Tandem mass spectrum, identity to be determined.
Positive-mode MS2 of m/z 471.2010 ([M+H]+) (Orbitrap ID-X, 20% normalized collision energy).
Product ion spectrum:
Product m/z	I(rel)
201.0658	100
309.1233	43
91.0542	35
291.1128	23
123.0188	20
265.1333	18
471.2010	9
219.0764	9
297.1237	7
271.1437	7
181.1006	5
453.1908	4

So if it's [M+H]+, the molecule itself is 471.2010 - 1.0073 = 470.1937 Da.
Of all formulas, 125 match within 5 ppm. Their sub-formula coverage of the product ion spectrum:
C20H23FN10O3 -0.3 ppm, 100%
C17H27ClF4N8O +1.0 ppm, 93%
C21H27N8O3P -1.4 ppm, 100%
C16H27F4N8O2P +1.4 ppm, 97%
C27H26N4O4 -3.6 ppm, 100%
Equal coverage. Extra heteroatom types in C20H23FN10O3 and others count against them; C27H26N4O4 stands (-3.6 ppm, RDBE 17).
The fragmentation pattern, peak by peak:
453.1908 C27H25N4O3+, loss of water (H2O)
291.1128 C18H15N2O2+, loss of C9H12N2O2
265.1333 C17H17N2O+, loss of C10H10N2O3
201.0658 C11H9N2O2+, loss of C16H18N2O2
91.0542 C7H7+, loss of C20H20N4O4; benzyl/tropylium
Each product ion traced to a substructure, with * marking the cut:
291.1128 *C(=O)c1cn(Cc2ccccc2)nc1OCc1ccccc1
265.1333 *c1cn(Cc2ccccc2)nc1OCc1ccccc1
Correct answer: COc1ccc(NC(C)=O)cc1NC(=O)c1cn(Cc2ccccc2)nc1OCc1ccccc1 with formula C27H26N4O4
